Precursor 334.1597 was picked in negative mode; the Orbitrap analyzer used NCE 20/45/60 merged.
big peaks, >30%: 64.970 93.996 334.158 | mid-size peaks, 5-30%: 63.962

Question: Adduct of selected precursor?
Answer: [M-H]-
Question: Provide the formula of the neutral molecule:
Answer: C17H25N3O2S
Question: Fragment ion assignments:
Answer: 93.996 CH4NO2S-; 64.970 HO2S-; 63.962 O2S-
Question: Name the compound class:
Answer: Indoles and derivatives / Indoles
Question: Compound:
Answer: naratriptan
Question: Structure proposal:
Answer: CNS(=O)(=O)CCc1ccc2[nH]cc(C3CCN(C)CC3)c2c1
